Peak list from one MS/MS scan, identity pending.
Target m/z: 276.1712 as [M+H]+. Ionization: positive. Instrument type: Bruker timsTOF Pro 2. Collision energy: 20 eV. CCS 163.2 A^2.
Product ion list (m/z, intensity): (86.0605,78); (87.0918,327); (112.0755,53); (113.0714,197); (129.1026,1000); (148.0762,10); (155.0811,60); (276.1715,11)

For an [M+H]+ ion, the uncharged species has mass 276.1712 - 1.0073 = 275.1639 Da.
10 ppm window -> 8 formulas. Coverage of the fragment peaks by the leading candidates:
C15H21N3O2 +2.0 ppm, 100%
C12H22FN3O3 -2.2 ppm, 99%
C8H18FN9O +7.6 ppm, 100%
Parsimony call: C15H21N3O2 (+2.0 ppm, RDBE 7) beats C8H18FN9O, which covers the fragments equally but needs more heteroatom kinds.
Fragment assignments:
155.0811 C7H11N2O2+, loss of C8H11N
129.1026 C6H13N2O+, loss of C9H9NO
113.0714 C5H9N2O+, loss of C10H13NO
112.0755 C6H10NO+, loss of C9H12N2O
87.0918 C4H11N2+, loss of C11H11NO2
86.0605 C4H8NO+, loss of C11H14N2O
Annotated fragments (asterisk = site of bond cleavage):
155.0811 *C(=O)N1CCN(C(C)=O)CC1
129.1026 *N1CCN(C(C)=O)CC1
112.0755 *CCN(CC*)C(C)=O
87.0918 *N1CCN(*)CC1
The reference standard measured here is 4-acetyl-N-(2-phenylethyl)piperazine-1-carboxamide, C15H21N3O2, C1CN(C(=O)NCCc2ccccc2)CCN1C(C)=O.
